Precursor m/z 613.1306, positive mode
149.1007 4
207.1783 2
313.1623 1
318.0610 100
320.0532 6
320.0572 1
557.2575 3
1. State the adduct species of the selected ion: [2M+Na]+
2. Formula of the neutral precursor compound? C14H17NO2S2
3. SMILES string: CCCc1ccc(S(=O)(=O)NCc2cccs2)cc1
4. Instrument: Bruker timsTOF Pro 2
5. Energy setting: stepped 20/40/60 eV
